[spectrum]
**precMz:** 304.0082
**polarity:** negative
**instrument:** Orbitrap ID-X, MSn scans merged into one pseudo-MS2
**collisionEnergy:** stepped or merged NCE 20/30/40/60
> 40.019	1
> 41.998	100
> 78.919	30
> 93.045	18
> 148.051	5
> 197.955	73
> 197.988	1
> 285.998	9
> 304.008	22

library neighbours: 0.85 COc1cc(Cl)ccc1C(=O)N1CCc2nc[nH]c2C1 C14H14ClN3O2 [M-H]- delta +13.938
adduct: [M-H]-
formula: C13H12BrN3O
diagnostic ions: 78.919 = bromide; 41.998 = cyanate
rdbe: 9
groups: amide; benzene ring; imidazole; aryl bromide
smiles: O=C(c1ccc(Br)cc1)N1CCc2nc[nH]c2C1
